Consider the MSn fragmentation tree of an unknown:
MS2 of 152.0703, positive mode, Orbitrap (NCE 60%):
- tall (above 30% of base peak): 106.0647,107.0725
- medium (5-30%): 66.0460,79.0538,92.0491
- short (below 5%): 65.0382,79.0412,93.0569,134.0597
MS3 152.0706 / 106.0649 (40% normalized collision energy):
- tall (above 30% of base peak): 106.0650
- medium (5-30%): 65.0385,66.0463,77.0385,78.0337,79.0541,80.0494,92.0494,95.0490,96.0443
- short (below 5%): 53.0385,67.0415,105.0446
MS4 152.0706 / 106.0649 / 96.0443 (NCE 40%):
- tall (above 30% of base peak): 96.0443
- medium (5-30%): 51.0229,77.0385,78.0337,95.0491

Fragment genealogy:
C8H10NO2+, minus CH2O2 gives C7H8N+
Question: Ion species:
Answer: [M+H]+
Question: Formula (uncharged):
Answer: C8H9NO2
Question: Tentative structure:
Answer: Cc1ncccc1CC(=O)O
Question: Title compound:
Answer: 2-(2-methylpyridin-3-yl)acetic acid
